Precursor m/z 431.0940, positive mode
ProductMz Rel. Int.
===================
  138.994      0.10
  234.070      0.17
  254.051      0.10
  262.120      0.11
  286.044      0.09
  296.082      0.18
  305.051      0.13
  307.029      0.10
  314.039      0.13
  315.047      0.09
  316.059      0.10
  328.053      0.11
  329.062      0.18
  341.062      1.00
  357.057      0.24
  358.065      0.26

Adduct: [M+H]+
Q: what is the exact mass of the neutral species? 430.0866
Based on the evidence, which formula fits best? C20H19ClN4O3S
Structure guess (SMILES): COC(=O)CC1N=C(c2ccc(Cl)cc2)c2c(sc(CO)c2C)-n2c(C)nnc21
Instrument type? Orbitrap ID-X
Which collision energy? NCE 60
